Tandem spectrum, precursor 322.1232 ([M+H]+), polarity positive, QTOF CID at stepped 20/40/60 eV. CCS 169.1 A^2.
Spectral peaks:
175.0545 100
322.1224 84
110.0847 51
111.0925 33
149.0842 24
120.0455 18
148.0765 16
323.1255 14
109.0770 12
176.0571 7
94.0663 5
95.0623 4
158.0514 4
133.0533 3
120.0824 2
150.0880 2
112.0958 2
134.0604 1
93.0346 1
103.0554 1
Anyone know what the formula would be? C15H19N3O3S
Elucidated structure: Cc1nn(C)c(C)c1S(=O)(=O)N1CC(C)Oc2ccccc21
Assigned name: 2-methyl-4-[(1,3,5-trimethyl-1H-pyrazol-4-yl)sulfonyl]-3,4-dihydro-2H-1,4-benzoxazine
